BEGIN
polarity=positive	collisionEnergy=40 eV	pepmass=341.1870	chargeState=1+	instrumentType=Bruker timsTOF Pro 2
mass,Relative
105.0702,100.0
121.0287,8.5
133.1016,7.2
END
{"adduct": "[M+H]+", "formula": "C20H24N2O3", "fragments": "133.1016 C10H13+; 121.0287 C7H5O2+; 105.0702 C8H9+", "smiles": "CNC(=O)c1ccccc1OCC(=O)NC(C)Cc1ccccc1C", "name": "N-methyl-2-({[1-(2-methylphenyl)propan-2-yl]carbamoyl}methoxy)benzamide"}
